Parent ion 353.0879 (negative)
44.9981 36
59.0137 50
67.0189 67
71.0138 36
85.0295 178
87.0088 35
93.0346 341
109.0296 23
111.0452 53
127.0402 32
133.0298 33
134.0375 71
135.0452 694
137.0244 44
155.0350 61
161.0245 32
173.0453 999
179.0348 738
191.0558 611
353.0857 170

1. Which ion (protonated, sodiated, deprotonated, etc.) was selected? [M-H]-
2. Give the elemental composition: C16H18O9
3. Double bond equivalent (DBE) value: 8
4. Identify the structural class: Alcohols and polyols
5. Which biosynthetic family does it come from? Shikimates and Phenylpropanoids / Phenylpropanoids (C6-C3) / Cinnamic acids and derivatives
6. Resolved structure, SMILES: O=C(C=Cc1ccc(O)c(O)c1)OC1C(O)CC(O)(C(=O)O)CC1O
7. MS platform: Orbitrap ID-X
8. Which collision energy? NCE 20/30/60 merged
